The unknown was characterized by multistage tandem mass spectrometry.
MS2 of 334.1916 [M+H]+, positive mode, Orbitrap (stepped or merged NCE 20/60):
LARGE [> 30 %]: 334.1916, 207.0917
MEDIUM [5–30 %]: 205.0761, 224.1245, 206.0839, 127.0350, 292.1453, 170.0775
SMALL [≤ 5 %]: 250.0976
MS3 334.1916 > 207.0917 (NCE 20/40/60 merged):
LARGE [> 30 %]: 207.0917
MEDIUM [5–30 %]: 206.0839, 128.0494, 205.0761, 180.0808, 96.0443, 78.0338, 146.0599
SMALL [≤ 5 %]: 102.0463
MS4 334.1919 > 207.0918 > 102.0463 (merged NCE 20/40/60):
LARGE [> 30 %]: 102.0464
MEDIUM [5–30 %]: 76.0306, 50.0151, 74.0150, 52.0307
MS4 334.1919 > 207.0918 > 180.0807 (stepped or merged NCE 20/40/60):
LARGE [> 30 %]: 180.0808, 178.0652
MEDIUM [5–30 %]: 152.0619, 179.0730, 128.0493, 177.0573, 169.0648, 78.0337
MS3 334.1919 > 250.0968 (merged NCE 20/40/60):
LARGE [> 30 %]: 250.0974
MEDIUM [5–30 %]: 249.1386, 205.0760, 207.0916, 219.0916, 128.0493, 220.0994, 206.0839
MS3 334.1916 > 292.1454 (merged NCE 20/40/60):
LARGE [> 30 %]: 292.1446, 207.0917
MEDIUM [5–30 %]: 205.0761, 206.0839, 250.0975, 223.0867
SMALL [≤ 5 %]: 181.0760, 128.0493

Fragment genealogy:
C21H24N3O+ -(C7H13NO)-> C14H11N2+ -(CHN)-> C13H10N+
C21H24N3O+ -(C6H12)-> C15H12N3O+
C21H24N3O+ -(C3H6)-> C18H18N3O+
Question: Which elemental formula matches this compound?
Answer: C21H23N3O
Question: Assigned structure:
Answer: CCCN(CCC)C(=O)c1cc(-c2ccccn2)nc2ccccc12
